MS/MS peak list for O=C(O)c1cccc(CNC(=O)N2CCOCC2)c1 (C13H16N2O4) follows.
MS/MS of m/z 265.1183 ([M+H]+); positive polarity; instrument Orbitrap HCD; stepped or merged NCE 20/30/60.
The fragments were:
```
- 44.0494;7%
- 70.0285;9%
- 70.0649;24%
- 86.0598;15%
- 88.0754;100%
- 135.0438;23%
- 160.0391;10%
- 265.1183;40%
```
